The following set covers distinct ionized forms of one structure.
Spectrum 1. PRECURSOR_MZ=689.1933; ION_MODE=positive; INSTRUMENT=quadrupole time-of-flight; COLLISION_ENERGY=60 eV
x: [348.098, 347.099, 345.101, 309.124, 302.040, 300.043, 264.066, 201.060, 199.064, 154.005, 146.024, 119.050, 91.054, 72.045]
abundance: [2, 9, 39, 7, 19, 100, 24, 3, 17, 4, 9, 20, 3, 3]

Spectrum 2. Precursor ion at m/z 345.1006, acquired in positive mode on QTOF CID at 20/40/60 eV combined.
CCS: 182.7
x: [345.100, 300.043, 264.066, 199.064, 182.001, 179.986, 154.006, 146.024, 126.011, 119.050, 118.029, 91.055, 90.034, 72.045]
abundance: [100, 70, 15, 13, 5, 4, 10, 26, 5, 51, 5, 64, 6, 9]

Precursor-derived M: 344.0930 from 689.1933 as [2M+H]+, 344.0933 from 345.1006 as [M+H]+.
FORMULA	C18H17ClN2O3
FRAGMENTS	from the [2M+H]+ precursor, 345.101 C18H18ClN2O3+; 300.043 C16H11ClNO3+; 199.064 C9H12ClN2O+; 146.024 C8H4NO2+; 119.050 C8H7O+
SMILES	CN(C)C(=O)c1ccc(Cl)c(NC(=O)C2COc3ccccc32)c1
